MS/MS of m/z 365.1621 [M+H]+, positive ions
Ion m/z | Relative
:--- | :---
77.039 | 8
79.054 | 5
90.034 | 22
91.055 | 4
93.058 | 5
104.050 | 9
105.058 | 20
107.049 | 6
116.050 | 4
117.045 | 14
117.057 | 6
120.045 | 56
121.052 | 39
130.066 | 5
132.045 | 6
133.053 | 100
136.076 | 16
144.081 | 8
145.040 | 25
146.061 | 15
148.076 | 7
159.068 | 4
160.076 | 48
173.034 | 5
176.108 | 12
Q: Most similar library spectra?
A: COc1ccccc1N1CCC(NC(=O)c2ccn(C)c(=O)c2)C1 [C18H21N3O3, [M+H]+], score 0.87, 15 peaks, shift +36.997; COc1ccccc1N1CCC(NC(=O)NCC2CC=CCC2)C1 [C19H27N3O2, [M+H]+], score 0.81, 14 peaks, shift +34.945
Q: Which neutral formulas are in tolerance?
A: C20H20N4O3 (+3.5 ppm), C11H23F3N4O6 (-5.9 ppm), C13H17FN10O2 (+7.8 ppm); 76 CHNOPSFCl formulas within 10 ppm
Q: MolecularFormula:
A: C20H20N4O3
Q: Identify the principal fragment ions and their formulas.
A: 160.076 C10H10NO+; 145.040 C8H5N2O+; 120.045 C7H6NO+; 105.058 C7H7N+; 90.034 C6H4N+
Q: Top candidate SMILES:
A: C1CN(c2ccccc2OC)CC1NC(=O)c1n[nH]c(=O)c2ccccc12
Q: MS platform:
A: Bruker timsTOF Pro 2
Q: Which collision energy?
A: 60 eV
Q: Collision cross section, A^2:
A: 187.2
